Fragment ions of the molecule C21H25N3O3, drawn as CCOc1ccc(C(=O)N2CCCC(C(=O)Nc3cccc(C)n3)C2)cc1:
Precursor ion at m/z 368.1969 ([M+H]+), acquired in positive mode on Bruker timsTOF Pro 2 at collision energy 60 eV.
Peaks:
mz 93.034 intens 22 (C6H5O+) / mz 121.029 intens 100 (C7H5O2+) / mz 149.060 intens 15 (C9H9O2+)
